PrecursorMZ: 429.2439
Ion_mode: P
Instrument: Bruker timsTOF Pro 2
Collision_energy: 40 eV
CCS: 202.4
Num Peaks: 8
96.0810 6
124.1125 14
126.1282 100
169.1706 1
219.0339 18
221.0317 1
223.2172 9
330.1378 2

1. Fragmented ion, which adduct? [M+H]+
2. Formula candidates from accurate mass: C17H27F3N10 (-1.4 ppm), C22H32N6OS (+1.9 ppm), C21H34ClFN4O2 (+2.8 ppm); 93 CHNOPSFCl formulas within 10 ppm
3. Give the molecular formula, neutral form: C22H32N6OS
4. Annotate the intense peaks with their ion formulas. 223.2172 C14H27N2+; 219.0339 C9H7N4OS+; 126.1282 C8H16N+; 124.1125 C8H14N+; 96.0810 C6H10N+
5. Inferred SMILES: CCN(CCC1CCN(Cc2nnc3n(C)c(=O)c4sccc4n23)CC1)CC1CC1
